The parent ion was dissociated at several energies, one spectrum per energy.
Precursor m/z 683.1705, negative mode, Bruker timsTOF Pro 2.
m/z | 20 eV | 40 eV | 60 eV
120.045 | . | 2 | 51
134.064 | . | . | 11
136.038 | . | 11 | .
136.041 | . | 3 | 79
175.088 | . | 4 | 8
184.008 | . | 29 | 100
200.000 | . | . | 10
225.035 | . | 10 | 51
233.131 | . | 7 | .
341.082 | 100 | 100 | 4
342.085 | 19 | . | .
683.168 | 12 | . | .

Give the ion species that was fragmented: [2M-H]-
Major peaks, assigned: 184.008 C7H6NO3S-, 134.064 C5H12NOS-, 120.045 C7H6NO-
Write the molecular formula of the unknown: C14H18N2O6S
Structure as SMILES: CC1(C)CN(S(=O)(=O)c2ccc(C(N)=O)cc2)C(C(=O)O)CO1
